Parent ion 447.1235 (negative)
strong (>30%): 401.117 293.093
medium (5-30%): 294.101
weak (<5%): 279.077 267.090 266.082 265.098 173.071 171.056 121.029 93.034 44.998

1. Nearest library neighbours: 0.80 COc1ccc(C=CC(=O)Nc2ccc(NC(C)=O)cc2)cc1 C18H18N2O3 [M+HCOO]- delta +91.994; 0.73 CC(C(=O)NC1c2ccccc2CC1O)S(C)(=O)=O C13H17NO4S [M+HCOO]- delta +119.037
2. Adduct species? [M+HCOO]-
3. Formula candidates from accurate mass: C20H28ClFOS2 (-0.3 ppm), C20H22N2O5S (+0.9 ppm), C20H20ClFN4O2 (-1.5 ppm), C13H16F6N6O2 (+3.5 ppm), C21H23FN2OS2 (+4.3 ppm); 84 CHNOPSFCl formulas within 5 ppm
4. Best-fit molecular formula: C20H22N2O5S
5. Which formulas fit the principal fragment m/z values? 401.117 C20H21N2O5S-, 293.093 C17H13N2O3-, 279.077 C16H11N2O3-
6. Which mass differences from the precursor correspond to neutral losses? CH2O2 (formic acid from the adduct) to 401.117
7. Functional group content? amide; aniline nitrogen; sulfonamide; benzene ring
8. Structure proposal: CCCS(=O)(=O)N1CCCc2ccc(NC(=O)c3ccc4c(c3)OCO4)cc21
9. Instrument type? Orbitrap ID-X
10. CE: stepped or merged NCE 15/20/60
